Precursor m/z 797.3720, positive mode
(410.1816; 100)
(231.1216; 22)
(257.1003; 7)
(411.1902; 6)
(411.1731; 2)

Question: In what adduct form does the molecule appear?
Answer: [2M+Na]+
Question: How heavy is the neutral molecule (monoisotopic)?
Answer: 387.1907
Question: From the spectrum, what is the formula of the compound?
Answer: C19H25N5O4
Question: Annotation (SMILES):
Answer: COc1ccc(NC(=O)NC2CCCN(c3cc(C)nn3C)C2=O)cc1OC
Question: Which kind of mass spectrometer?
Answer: Bruker timsTOF Pro 2
Question: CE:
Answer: 60 eV
Question: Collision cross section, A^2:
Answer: 278.0
